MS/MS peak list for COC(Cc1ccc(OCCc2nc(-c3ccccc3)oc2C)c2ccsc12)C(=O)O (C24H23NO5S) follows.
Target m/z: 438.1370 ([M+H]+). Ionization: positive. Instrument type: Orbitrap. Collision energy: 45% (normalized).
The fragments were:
peaks <- data.frame(m_z = c(43.0177, 83.0489, 104.0492, 105.0333, 144.0806, 172.0757, 186.0915, 187.0994),
  rel_int = c(36, 8, 32, 9, 12, 7, 100, 11))
